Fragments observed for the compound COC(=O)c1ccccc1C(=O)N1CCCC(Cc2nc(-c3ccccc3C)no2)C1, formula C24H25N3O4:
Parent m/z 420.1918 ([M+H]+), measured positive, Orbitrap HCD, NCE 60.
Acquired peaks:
199.0862 ... 4 C12H11N2O+
163.0385 ... 100 C9H7O3+
160.0389 ... 7 C9H6NO2+
135.0436 ... 8 C8H7O2+
133.0280 ... 10 C8H5O2+
116.0491 ... 2 C8H6N+
95.0487 ... 2 C6H7O+
